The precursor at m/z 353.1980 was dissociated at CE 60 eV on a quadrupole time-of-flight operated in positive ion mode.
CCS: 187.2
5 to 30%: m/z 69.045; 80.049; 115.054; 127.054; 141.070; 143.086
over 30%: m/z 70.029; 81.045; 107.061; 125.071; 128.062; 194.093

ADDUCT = [M+H]+
FORMULA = C20H24N4O2
SMILES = O=C(NC1C2CCc3ccccc3C21)N1CCOC(Cn2cccn2)C1
NAME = N-{1H,1aH,2H,3H,7bH-cyclopropa[a]naphthalen-1-yl}-2-[(1H-pyrazol-1-yl)methyl]morpholine-4-carboxamide
